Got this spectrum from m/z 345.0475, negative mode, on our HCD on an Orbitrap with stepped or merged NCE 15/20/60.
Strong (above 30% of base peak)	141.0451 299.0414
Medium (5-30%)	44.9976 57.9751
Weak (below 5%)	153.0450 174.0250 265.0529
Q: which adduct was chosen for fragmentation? [M+HCOO]-. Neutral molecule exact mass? 300.0488. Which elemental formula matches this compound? C16H13ClN2S. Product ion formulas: 299.0414 C16H12ClN2S-, 57.9751 CNS-. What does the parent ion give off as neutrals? CH2O2 (formic acid from the adduct) to 299.0414. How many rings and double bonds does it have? 11. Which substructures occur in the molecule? benzene ring, indole, aryl chloride. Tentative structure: NC(=S)c1cn(Cc2ccc(Cl)cc2)c2ccccc12.
